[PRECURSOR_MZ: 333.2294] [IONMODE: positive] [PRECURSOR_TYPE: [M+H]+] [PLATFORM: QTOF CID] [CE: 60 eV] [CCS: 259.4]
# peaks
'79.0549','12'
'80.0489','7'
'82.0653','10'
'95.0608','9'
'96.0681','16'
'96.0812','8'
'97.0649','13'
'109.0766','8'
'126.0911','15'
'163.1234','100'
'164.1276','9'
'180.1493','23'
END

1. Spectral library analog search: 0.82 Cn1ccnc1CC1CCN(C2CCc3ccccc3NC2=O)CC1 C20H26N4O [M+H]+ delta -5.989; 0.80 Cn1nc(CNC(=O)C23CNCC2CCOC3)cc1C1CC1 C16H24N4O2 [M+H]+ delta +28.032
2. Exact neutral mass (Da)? 332.2212
3. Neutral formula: C18H28N4O2
4. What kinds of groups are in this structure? amide, secondary amine, piperidine, pyrrolidine, imidazole
5. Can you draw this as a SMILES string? Cn1ccnc1CC1CCN(C(=O)C23CCOCC2CNC3)CC1
